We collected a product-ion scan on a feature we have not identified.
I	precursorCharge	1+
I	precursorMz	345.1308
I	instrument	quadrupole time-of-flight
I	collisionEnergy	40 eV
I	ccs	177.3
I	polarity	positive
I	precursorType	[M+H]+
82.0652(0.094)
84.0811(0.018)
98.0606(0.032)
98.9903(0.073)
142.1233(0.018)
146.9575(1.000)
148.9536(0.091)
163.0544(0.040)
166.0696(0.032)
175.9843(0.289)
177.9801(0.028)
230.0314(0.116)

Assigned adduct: [M+H]+. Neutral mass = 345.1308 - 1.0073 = 344.1235 Da.
Formula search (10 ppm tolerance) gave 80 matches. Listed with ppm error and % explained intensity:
C14H24Cl2F2N2O +0.4 ppm, 90%
C13H24ClF2N2O2P +0.9 ppm, 91%
C15H24N2O3S2 +2.0 ppm, 94%
C10H25ClN6OS2 +4.5 ppm, 88%
The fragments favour C15H24N2O3S2 (+2.0 ppm; RDBE 5).
Identify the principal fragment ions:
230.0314 C9H12NO2S2+, loss of C6H13NO
175.9843 C5H6NO2S2+, loss of C10H19NO
146.9575 C4H3O2S2+, loss of C11H22N2O
98.0606 C5H8NO+, loss of C10H17NO2S2
82.0652 C5H8N+, loss of C10H17NO3S2
Substructures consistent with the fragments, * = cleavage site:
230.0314 *C1CCN(S(=O)(=O)c2cccs2)CC1
146.9575 *S(=O)(=O)c1cccs1
82.0652 *C1CCN(*)CC1
These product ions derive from CCC(CC)NC(=O)C1CCN(S(=O)(=O)c2cccs2)CC1, molecular formula C15H24N2O3S2.
